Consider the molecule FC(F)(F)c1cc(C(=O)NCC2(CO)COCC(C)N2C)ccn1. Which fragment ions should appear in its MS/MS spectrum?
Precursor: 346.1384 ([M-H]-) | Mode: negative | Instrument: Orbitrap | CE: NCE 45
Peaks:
strong (>30%): 146.022 142.087 41.998
medium (5-30%): 57.034 202.035 189.027 346.138 227.043
